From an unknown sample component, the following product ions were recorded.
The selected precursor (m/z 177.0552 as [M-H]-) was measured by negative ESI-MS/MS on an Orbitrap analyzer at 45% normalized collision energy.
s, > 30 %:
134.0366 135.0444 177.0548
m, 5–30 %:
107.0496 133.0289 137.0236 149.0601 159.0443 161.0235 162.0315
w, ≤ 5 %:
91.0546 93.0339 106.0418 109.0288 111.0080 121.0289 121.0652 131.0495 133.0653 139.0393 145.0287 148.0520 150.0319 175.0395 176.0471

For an [M-H]- ion, the uncharged species has mass 177.0552 + 1.0073 = 178.0625 Da.
3 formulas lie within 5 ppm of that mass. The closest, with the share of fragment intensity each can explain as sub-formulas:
C8H12F2S -1.7 ppm, 17%
C5H11ClN4O +1.9 ppm, 0%
C10H10O3 -2.9 ppm, 100%
Fragment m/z 135.0444 (C8H7O2-) is derivable from C10H10O3 only; C8H12F2S lacks the atoms for it.
Best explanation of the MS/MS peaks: C10H10O3 (-2.9 ppm, RDBE 6).
Observed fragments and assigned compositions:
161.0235 C9H5O3-, loss of CH4
159.0443 C10H7O2-, loss of water (H2O)
135.0444 C8H7O2-, loss of C2H2O
134.0366 C8H6O2-, loss of C2H3O
107.0496 C7H7O-, loss of C3H2O2
Which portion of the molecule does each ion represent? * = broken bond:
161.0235 *C(=O)C=Cc1ccc(O)c(O)c1
135.0444 *C=Cc1ccc(O)c(O)c1
134.0366 *C=Cc1ccc(O)c(O)c1
Structure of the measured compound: Osmundacetone, C10H10O3, C(=Cc1ccc(O)c(O)c1)C(C)=O.
How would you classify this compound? Phenylpropanoids and polyketides / Cinnamic acids and derivatives
Genus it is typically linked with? Inonotus
